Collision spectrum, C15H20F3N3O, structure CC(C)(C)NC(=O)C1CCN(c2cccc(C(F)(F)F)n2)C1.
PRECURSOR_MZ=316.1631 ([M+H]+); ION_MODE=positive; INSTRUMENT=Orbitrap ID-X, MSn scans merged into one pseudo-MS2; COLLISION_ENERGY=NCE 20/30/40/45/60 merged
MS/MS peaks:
Strong: 243.074	225.064	260.100
Medium: 215.079	316.163	205.057	241.078	156.068
